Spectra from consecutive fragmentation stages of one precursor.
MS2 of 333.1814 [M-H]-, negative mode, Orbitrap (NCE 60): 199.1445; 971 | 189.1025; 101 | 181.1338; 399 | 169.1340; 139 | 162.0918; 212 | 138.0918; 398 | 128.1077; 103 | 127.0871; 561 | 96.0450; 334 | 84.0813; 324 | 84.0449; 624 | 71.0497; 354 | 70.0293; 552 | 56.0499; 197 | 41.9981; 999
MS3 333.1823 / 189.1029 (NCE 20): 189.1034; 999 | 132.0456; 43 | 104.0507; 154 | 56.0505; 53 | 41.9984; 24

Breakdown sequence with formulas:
C18H25N2O4-, minus C7H12O3 gives C11H13N2O-
Provide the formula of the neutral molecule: C18H26N2O4. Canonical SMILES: CC(C)C1CN(C(C)C(=O)NCc2ccc(C(=O)O)cc2)CCO1.
